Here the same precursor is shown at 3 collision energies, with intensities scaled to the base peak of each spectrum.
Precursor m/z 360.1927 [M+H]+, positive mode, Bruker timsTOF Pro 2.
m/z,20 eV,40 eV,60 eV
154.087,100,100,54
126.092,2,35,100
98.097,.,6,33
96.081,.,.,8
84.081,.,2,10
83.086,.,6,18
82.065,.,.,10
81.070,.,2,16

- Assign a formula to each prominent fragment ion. 126.092 C7H12NO+; 98.097 C6H12N+; 84.081 C5H10N+; 83.086 C6H11+; 82.065 C5H8N+; 81.070 C6H9+
- Formula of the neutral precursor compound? C19H25N3O4
- Structural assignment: COc1cc(-c2noc(CC3CCCCNC3=O)n2)ccc1OC(C)C
